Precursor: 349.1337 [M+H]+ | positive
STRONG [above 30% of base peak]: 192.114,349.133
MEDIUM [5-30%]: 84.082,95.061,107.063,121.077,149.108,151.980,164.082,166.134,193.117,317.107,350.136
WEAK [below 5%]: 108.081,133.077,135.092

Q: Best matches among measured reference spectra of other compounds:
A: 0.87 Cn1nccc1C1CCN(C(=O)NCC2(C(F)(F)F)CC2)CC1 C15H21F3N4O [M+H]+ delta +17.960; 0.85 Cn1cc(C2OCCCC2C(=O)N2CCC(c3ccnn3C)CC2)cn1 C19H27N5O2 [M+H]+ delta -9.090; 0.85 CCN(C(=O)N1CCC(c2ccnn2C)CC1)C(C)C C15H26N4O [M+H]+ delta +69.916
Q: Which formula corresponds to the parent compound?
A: C16H20N4O3S
Q: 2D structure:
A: COC(=O)c1csc(NC(=O)N2CCC(c3ccnn3C)CC2)c1
Q: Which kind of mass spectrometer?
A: Bruker timsTOF Pro 2
Q: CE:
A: stepped 20/40/60 eV
Q: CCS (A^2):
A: 172.4
